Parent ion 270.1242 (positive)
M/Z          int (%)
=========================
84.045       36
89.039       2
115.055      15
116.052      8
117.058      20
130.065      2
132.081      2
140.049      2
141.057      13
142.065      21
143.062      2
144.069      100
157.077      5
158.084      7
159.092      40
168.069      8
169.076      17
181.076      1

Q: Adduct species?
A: [M+H]+
Q: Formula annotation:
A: C15H15N3O2
Q: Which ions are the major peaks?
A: 159.092 C10H11N2+, 144.069 C9H8N2+, 84.045 C4H6NO+
Q: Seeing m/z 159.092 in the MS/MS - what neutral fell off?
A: C5H5NO2
Q: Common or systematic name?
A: (2R)-N-(6-methylquinolin-8-yl)-5-oxopyrrolidine-2-carboxamide
Q: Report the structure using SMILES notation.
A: Cc1cc(NC(=O)C2CCC(=O)N2)c2ncccc2c1
Q: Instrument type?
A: Bruker timsTOF Pro 2
Q: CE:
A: 60 eV
Q: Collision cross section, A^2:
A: 163.0
